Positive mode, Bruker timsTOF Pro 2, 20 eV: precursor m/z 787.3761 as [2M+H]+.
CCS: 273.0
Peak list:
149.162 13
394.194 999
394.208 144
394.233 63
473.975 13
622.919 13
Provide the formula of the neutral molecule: C23H24FN3O2.
